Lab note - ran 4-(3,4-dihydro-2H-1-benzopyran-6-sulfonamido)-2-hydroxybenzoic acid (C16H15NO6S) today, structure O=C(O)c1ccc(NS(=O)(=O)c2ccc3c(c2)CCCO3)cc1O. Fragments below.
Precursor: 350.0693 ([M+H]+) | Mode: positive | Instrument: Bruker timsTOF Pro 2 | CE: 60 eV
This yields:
major [> 30 %] | 150.019 134.024 122.024 106.029
moderate [5–30 %] | 123.009 95.013 94.030 80.014 79.019 78.035
minor [≤ 5 %] | 107.013 105.070
